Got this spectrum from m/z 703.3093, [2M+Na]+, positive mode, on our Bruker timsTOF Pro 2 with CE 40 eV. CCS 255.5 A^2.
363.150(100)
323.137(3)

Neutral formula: C17H22F2N2O3
